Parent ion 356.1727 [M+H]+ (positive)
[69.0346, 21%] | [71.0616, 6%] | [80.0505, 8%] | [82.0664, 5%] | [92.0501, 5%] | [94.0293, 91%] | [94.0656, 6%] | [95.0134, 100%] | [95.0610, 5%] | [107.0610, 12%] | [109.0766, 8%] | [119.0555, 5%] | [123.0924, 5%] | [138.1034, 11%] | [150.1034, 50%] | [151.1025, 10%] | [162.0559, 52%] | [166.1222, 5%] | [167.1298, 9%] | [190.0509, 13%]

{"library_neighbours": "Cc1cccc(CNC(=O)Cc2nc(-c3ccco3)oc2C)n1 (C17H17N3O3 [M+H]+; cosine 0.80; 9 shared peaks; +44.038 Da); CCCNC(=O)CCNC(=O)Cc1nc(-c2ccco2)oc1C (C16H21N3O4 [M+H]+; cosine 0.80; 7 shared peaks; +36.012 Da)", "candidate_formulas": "C10H23ClFN9O2 (+2.0 ppm), C18H21N5O3 (+2.8 ppm), C13H27FN3O5P (-5.1 ppm), C12H22N9O2P (+5.7 ppm); 46 CHNOPSFCl formulas within 10 ppm", "formula": "C18H21N5O3", "precursor_ion": "C18H22N5O3+", "smiles": "n1c(-c2ccco2)oc(C)c1CC(=O)NCc1cc(C)nc(N(C)C)n1", "instrument": "Bruker timsTOF Pro 2", "collision_energy": "60 eV", "ccs": "188.2"}
